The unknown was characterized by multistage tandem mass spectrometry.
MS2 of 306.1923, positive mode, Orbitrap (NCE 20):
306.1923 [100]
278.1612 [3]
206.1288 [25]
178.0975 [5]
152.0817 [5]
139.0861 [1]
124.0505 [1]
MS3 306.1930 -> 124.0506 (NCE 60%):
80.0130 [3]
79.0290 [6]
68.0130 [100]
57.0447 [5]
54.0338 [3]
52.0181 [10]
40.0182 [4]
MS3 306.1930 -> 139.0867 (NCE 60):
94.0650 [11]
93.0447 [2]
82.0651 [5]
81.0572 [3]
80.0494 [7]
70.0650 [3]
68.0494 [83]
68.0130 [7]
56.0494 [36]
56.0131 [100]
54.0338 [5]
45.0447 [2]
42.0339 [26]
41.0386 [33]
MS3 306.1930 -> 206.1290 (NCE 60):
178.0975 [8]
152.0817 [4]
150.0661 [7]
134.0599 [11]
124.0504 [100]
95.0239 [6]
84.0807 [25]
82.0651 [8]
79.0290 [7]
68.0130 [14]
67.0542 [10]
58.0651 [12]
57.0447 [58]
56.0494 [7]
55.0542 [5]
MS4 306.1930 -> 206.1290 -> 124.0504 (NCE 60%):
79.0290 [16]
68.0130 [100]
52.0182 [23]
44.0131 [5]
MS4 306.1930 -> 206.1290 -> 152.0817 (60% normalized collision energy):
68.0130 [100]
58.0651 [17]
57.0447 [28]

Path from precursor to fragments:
C15H24N5O2+ -(C10H18N2O)-> C5H6N3O+
C15H24N5O2+ -(C8H13N3O)-> C7H11N2O+
C15H24N5O2+ -(C4H8N2O)-> C11H16N3O+ -(C6H10)-> C5H6N3O+
C15H24N5O2+ -(C4H8N2O)-> C11H16N3O+ -(C4H6)-> C7H10N3O+
ADDUCT: [M+H]+
FORMULA: C15H23N5O2
SMILES: CCOc1cc(N2CCC(N3CCCNC3=O)CC2)ncn1
